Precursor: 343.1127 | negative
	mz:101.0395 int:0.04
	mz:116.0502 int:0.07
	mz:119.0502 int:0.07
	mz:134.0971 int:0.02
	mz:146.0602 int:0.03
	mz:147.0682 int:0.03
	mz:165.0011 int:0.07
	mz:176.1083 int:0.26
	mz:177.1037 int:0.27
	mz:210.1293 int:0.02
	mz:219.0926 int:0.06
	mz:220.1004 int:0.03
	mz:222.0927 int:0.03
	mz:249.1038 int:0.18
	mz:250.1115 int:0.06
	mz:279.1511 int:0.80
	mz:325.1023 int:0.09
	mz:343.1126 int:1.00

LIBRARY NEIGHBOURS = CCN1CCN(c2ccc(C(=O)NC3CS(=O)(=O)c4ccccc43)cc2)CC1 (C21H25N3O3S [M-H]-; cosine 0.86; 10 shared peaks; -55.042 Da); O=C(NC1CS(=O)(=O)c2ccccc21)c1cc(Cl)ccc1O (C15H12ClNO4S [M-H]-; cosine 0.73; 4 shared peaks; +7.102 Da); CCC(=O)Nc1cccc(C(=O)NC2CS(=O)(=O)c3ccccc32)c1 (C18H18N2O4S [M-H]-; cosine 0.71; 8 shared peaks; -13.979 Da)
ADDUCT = [M-H]-
FORMULA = C18H20N2O3S
FRAGMENTS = 325.1023 C18H17N2O2S-; 279.1511 C18H19N2O-; 249.1038 C16H13N2O-; 177.1037 C10H13N2O-; 176.1083 C11H14NO-
SMILES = CCN(C)c1ccc(C(=O)NC2CS(=O)(=O)c3ccccc32)cc1
INSTRUMENT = Bruker timsTOF Pro 2
COLLISION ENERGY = stepped 20/40/60 eV
CCS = 189.8
